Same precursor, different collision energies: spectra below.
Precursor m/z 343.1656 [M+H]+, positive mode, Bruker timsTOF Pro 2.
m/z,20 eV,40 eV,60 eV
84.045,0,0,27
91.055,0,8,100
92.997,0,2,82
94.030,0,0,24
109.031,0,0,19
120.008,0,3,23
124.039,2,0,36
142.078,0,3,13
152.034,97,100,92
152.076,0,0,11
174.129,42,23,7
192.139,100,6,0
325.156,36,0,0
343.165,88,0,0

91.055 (C7H7+) becomes the base peak at high energy, while 192.139 (C12H18NO+) holds that role at low energy.
1. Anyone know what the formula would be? C19H22N2O4
2. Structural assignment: COc1cc(=O)[nH]cc1C(=O)N1CCCC(CO)(c2ccccc2)C1
